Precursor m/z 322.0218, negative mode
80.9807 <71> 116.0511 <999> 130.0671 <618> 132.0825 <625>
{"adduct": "[M-H]-", "neutral_mass": "323.0286", "candidate_formulas": "C7H10F4N3O5P (-1.1 ppm), C14H13NO4S2 (+1.5 ppm), C15H9F3NO2P (-10.0 ppm); 82 CHNOPSFCl formulas within 10 ppm", "formula": "C14H13NO4S2", "fragments": "132.0825 C9H10N-, 130.0671 C9H8N-, 116.0511 C8H6N-, 80.9807 C4HS-", "groups": "carboxylic acid, aniline nitrogen, sulfonamide, benzene ring, thiophene", "smiles": "S(=O)(=O)(c1cc(C(=O)O)cs1)N1c2ccccc2CC1C", "instrument": "Bruker timsTOF Pro 2", "collision_energy": "60 eV", "ccs": "173.2"}
